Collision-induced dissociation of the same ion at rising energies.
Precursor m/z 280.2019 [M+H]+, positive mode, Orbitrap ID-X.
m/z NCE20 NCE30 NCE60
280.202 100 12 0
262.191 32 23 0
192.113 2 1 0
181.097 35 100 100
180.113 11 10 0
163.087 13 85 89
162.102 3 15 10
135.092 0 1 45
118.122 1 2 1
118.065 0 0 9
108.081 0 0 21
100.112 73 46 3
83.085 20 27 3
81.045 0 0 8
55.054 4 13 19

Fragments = 262.191 C15H24N3O+, 180.113 C9H14N3O+, 163.087 C9H11N2O+, 162.102 C9H12N3+, 135.092 C8H11N2+, 108.081 C7H10N+, 100.112 C6H14N+, 83.085 C6H11+
Formula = C15H25N3O2
Smiles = C1CCCCc2[nH]nc(C(=O)NC(CO)C(C)CC)c21
